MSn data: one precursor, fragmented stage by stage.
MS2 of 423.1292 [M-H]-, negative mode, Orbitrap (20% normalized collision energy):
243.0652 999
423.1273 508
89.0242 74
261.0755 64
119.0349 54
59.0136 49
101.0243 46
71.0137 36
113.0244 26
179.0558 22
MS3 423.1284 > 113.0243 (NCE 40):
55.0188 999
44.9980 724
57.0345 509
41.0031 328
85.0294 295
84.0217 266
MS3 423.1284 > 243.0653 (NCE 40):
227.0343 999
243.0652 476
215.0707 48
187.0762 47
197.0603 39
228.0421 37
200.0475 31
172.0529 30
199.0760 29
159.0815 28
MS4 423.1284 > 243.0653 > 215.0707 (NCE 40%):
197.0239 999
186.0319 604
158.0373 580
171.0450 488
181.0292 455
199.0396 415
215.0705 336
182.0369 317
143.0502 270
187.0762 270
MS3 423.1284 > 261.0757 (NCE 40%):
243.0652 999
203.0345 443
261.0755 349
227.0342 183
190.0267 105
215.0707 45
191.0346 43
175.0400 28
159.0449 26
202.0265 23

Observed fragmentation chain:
C20H23O10- -(C15H18O7)-> C5H5O3-
C20H23O10- -(C6H12O6)-> C14H11O4- -(CO)-> C13H11O3-
C20H23O10- -(C6H10O5)-> C14H13O5-
Formula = C20H24O10
Smiles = CC(C)(OC1OC(CO)C(O)C(O)C1O)C1Cc2cc3ccc(=O)oc3c(O)c2O1
Name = Isorutarin
Reported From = Ruta graveolens, Ruta corsica, Ruta chalepensis
